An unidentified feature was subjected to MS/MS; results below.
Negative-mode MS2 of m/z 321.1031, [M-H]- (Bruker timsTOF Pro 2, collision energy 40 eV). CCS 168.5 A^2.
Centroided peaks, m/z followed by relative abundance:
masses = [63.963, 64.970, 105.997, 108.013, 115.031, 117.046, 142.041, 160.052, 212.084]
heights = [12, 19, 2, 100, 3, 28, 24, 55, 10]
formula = C14H18N4O3S
smiles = CCNS(=O)(=O)C1CCN(C(=O)c2cccc3cn[nH]c23)C1
